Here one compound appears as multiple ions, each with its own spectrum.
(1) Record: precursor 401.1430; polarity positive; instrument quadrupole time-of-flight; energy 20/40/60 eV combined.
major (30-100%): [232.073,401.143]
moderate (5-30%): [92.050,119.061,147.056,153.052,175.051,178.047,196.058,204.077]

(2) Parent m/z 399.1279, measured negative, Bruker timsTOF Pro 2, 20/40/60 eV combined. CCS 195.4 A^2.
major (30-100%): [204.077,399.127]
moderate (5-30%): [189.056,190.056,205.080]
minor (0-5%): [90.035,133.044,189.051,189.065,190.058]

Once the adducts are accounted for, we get 400.1357 from 401.1430 as [M+H]+; 400.1352 from 399.1279 as [M-H]-.
1. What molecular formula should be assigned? C20H18F2N4O3
2. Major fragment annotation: from the [M+H]+ precursor, 232.073 C11H10N3O3+, 196.058 C10H8F2NO+, 178.047 C10H6F2N+, 153.052 C9H7F2+
3. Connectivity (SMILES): Cc1c(C(=O)N2CCc3cc(F)c(F)cc3C2)cnc2c1c(=O)n(C)c(=O)n2C
